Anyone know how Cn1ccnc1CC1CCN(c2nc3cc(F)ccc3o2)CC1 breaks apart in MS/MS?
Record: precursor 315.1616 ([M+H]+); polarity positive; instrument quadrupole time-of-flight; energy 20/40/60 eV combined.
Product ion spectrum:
s, 30-100%: [315.162 [C17H20FN4O+]; 163.124]
m, 5-30%: [96.068 [C5H8N2+]; 95.061 [C5H7N2+]; 135.092 [C8H11N2+]; 109.076 [C6H9N2+]]
w, 0-5%: [133.077 [C8H9N2+]; 81.045 [C4H5N2+]; 121.076 [C7H9N2+]; 147.092 [C9H11N2+]; 165.046 [C8H6FN2O+]; 148.100 [C9H12N2+]]
CCS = 169.7
